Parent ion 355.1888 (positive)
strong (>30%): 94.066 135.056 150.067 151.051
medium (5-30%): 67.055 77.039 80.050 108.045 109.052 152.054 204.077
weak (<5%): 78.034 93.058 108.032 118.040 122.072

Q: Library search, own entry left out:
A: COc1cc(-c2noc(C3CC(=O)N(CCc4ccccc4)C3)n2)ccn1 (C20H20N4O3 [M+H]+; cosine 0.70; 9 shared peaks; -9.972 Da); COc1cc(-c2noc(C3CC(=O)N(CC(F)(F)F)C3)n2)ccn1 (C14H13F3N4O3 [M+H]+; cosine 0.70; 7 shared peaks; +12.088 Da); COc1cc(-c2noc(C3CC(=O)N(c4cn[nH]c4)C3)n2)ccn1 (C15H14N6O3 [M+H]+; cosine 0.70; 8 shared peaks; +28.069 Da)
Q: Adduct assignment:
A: [M+H]+
Q: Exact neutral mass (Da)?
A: 354.1804
Q: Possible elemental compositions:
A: C18H22N6O2 (+3.1 ppm), C14H27FN2O7 (+3.7 ppm), C15H26ClF3N4 (+4.8 ppm), C13H20F2N10 (-7.1 ppm); 50 CHNOPSFCl formulas within 10 ppm
Q: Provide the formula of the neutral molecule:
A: C18H22N6O2
Q: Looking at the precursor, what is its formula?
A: C18H23N6O2+
Q: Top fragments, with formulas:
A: 150.067 C7H8N3O+, 108.045 C6H6NO+, 80.050 C5H6N+
Q: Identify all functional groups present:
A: pyridine
Q: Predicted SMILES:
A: CC(C)Cn1nnc2c1CC(c1nc(-c3ccn(C)c(=O)c3)no1)CC2
Q: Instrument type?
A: Bruker timsTOF Pro 2
Q: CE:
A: 60 eV
Q: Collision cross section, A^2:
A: 187.2
